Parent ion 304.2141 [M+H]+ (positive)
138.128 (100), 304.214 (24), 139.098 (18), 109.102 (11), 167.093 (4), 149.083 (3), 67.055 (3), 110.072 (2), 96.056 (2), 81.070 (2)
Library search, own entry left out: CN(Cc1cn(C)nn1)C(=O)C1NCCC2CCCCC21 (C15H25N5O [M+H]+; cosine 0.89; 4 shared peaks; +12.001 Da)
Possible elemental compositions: C13H26FN5O2 (-0.8 ppm), C16H25N5O (+3.0 ppm), C15H30ClN3O (-3.0 ppm), C11H25F4N5 (+7.3 ppm), C13H29N5OS (-8.1 ppm); 8 CHNOPSFCl formulas within 10 ppm
Molecular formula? C16H25N5O
Precursor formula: C16H26N5O+
What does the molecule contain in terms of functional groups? amide, secondary amine, piperidine, pyrazole
Best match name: N-{4H,5H,6H,7H-pyrazolo[1,5-a]pyrazin-2-yl}-decahydroisoquinoline-1-carboxamide
Canonical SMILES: O=C(Nc1cc2n(n1)CCNC2)C1NCCC2CCCCC21
Which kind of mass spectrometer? Bruker timsTOF Pro 2
CE: stepped 20/40/60 eV
CCS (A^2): 173.6
